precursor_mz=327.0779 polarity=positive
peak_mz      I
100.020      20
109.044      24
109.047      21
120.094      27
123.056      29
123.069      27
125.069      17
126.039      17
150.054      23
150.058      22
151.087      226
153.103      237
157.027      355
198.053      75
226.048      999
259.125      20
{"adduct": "[M+H-H2O]+", "candidate_formulas": "C10H18F6N2S2 (-1.1 ppm), C15H15F3N2O2S (+1.6 ppm), C13H22Cl2O6 (+5.4 ppm); 110 CHNOPSFCl formulas within 10 ppm", "formula": "C15H15F3N2O2S", "precursor_ion": "C15H14F3N2OS+", "fragments": "226.048 C11H7F3NO+, 198.053 C10H7F3N+", "groups": "amide, benzene ring, indole, trifluoromethyl", "name": "1-methyl-N-(1-oxo-1lambda4-thiolan-3-yl)-5-(trifluoromethyl)-1H-indole-2-carboxamide", "smiles": "Cn1c(C(=O)NC2CCS(=O)C2)cc2cc(C(F)(F)F)ccc21", "instrument": "Bruker timsTOF Pro 2", "collision_energy": "40 eV", "ccs": "172.2"}
